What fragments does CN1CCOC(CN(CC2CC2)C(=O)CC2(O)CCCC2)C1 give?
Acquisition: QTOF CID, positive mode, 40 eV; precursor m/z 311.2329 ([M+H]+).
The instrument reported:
strong (>30%): 114.0920 131.1186 185.1662
medium (5-30%): 81.0705 86.0969 88.0761 100.0763 109.0655 112.0765 157.0977 239.1764 293.2230
